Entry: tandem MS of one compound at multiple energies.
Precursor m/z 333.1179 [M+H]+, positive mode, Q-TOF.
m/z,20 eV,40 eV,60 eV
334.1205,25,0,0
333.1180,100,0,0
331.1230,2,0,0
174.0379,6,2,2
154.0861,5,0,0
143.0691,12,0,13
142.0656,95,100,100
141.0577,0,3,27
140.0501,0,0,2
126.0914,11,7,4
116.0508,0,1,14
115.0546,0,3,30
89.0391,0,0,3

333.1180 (C19H17N4S+) is most intense at low collision energy but is overtaken by 142.0656 (C10H8N+) at high collision energy.
1. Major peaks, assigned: 142.0656 C10H8N+; 141.0577 C10H7N+
2. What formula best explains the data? C19H16N4S
3. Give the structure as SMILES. Cc1ccc(-c2nnc(SCc3cccc4cccnc34)[nH]2)cc1
